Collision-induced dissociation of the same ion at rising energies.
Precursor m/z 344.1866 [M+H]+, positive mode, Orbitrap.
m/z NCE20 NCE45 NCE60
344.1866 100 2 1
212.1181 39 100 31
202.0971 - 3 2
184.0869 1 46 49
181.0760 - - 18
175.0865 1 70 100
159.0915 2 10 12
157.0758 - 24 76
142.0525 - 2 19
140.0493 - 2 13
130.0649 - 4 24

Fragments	212.1181 C13H14N3+, 184.0869 C11H10N3+, 181.0760 C12H9N2+, 159.0915 C10H11N2+, 157.0758 C10H9N2+, 142.0525 C9H6N2+, 140.0493 C10H6N+, 130.0649 C9H8N+
Formula	C21H21N5
Smiles	Cc1nc2ccccc2n1C1CN(c2nc3c(cc2C#N)CCCC3)C1
